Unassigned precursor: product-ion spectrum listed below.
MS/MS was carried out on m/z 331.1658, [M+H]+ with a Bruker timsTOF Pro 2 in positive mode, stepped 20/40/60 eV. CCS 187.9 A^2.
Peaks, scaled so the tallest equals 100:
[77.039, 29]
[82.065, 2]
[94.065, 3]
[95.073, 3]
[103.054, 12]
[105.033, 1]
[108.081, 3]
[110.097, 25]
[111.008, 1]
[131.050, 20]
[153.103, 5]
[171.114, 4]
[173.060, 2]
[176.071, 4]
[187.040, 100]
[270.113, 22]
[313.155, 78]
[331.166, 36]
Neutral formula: C18H22N2O4. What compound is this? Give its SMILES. CN1CCC(O)(CNC(=O)c2ccc(Oc3ccccc3)o2)CC1.
